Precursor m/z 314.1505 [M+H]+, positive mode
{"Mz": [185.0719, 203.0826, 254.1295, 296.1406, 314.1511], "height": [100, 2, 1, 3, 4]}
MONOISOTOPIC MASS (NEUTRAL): 313.1426
What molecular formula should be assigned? C17H19N3O3
MS2 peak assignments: 296.1406 C17H18N3O2+, 185.0719 C11H9N2O+
Compound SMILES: Cc1ccn(-c2ccc(C(=O)N3CCCC3CC(=O)O)cc2)n1
Instrument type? Bruker timsTOF Pro 2
Which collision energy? 20 eV
Collision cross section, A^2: 178.6
